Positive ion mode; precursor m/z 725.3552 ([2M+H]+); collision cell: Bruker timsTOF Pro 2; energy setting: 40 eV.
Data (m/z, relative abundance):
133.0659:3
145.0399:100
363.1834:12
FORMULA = C21H22N4O2
NAME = 1-(4-ethylbenzoyl)-4-{pyrazolo[1,5-a]pyridine-3-carbonyl}piperazine
SMILES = CCc1ccc(C(=O)N2CCN(C(=O)c3cnn4ccccc34)CC2)cc1
